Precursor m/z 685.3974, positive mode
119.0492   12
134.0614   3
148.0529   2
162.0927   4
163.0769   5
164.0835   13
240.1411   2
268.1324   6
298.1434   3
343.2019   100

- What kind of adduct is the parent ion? [2M+H]+
- Give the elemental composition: C20H26N2O3
- Best-matching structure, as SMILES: COc1ccc(CCNC(=O)c2ccc(CN(C)C)cc2)cc1OC
- Instrument: Bruker timsTOF Pro 2
- CE: stepped 20/40/60 eV
- Collision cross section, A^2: 251.8
